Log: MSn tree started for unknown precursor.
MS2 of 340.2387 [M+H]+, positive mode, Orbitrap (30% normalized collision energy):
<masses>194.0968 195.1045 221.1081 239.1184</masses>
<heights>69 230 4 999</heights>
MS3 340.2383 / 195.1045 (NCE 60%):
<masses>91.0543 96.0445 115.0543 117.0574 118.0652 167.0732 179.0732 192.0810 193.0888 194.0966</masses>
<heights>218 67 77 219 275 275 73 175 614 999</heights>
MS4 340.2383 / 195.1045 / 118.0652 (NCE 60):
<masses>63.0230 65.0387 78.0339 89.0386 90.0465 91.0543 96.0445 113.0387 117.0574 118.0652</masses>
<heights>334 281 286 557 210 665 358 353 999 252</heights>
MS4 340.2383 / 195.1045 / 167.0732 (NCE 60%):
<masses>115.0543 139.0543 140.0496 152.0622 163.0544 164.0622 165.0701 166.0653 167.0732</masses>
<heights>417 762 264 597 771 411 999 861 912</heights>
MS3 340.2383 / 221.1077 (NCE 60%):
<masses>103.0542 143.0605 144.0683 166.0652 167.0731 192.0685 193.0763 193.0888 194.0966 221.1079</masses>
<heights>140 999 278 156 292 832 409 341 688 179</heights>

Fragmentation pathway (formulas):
C21H30N3O+, minus C7H17N2O gives C14H13N+, minus C6H5 gives C8H8N+
C21H30N3O+, minus C7H17N2O gives C14H13N+, minus C2H4 gives C12H9N+
C21H30N3O+, minus C6H17NO gives C15H13N2+
1. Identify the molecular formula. C21H29N3O
2. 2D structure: CC(C)N(CCC(C(N)=O)(c1ccccc1)c1ccccn1)C(C)C
3. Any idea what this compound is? disopyramide
